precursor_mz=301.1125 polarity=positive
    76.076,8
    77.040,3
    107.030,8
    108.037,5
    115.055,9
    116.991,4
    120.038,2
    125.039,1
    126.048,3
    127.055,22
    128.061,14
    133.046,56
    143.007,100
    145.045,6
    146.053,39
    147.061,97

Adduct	[M+H]+
Candidate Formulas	C15H22ClO2P (+2.1 ppm), C14H18ClFN2O2 (+3.8 ppm), C11H16N4O6 (-5.9 ppm), C8H13FN10S (+7.6 ppm), C13H26Cl2OS (-9.7 ppm); 43 CHNOPSFCl formulas within 10 ppm
Formula	C14H18ClFN2O2
Precursor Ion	C14H19ClFN2O2+
Groups	alcohol, urea, benzene ring, aryl fluoride, aryl chloride
Smiles	CN(CCO)C(=O)NC1CC(c2ccc(F)c(Cl)c2)C1
Instrument	Bruker timsTOF Pro 2
Collision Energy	60 eV
Ccs	178.0
